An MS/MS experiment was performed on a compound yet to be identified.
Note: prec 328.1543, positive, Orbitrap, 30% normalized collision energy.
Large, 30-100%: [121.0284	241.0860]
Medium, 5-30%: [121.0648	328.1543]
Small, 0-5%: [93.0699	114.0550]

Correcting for [M+H]+, the parent compound comes out at 328.1543 - 1.0073 = 327.1470 Da.
The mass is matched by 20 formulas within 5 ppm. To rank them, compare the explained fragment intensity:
C19H21NO4 -0.1 ppm, 100%
C12H21N7O2S -2.2 ppm, 100%
C14H22ClN5O2 +2.5 ppm, 100%
C13H22N5O3P +3.0 ppm, 100%
Result: C19H21NO4 (-0.1 ppm, RDBE 10). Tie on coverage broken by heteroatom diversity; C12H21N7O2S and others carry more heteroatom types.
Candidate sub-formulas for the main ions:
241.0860 C15H13O3+, loss of morpholine (C4H9NO)
121.0648 C8H9O+, loss of C11H13NO3
121.0284 C7H5O2+, loss of C12H17NO2
Spectrum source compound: O=C(c1ccc(OCCOc2ccccc2)cc1)N1CCOCC1, C19H21NO4.
